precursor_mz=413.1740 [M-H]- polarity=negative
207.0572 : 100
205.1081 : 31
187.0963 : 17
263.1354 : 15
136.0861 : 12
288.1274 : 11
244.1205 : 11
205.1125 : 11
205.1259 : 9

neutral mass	414.1816
candidate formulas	C13H31N6O5PS (-0.4 ppm), C20H23FN6O3 (-0.7 ppm), C22H35ClOS2 (-1.2 ppm), C15H24ClFN10O (+1.4 ppm); 127 CHNOPSFCl formulas within 10 ppm
formula	C20H23FN6O3
fragments	207.0572 C10H8FN2O2-, 205.1081 C10H13N4O-, 136.0861 C7H10N3-
name	2-{4-[2-({[(4-fluorophenyl)methyl]carbamoyl}amino)acetyl]piperazin-1-yl}pyridine-3-carboxamide
smiles	NC(=O)c1cccnc1N1CCN(C(=O)CNC(=O)NCc2ccc(F)cc2)CC1
instrument	Bruker timsTOF Pro 2
collision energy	stepped 20/40/60 eV
ccs	191.5
